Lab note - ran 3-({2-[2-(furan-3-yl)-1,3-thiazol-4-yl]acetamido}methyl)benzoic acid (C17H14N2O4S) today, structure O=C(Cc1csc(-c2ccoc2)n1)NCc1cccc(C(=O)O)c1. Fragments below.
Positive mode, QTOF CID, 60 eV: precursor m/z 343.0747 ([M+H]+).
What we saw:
{(70.995, 621)  (77.038, 445)(C6H5+)  (79.054, 218)(C6H7+)  (89.039, 118)(C7H5+)  (94.029, 211)  (107.049, 233)(C7H7O+)  (135.044, 999)(C8H7O2+)  (164.017, 429)(C8H6NOS+)}
Collision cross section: 176.6
